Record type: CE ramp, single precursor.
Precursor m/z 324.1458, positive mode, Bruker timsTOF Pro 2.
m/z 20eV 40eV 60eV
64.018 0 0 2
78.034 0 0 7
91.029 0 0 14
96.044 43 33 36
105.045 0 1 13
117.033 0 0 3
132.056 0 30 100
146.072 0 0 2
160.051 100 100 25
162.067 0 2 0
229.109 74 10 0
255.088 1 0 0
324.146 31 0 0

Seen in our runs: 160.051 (C8H6N3O+) tops the low-energy scan, 132.056 (C7H6N3+) tops the high-energy scan.
Precursor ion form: [M+H]+
Exercise: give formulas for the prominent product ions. 229.109 C12H13N4O+, 160.051 C8H6N3O+, 132.056 C7H6N3+, 105.045 C6H5N2+, 96.044 C5H6NO+
Which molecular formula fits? C17H17N5O2
SMILES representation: Cn1cnc2cc(C(=O)N3CCC(Oc4ccncc4)C3)cnc21
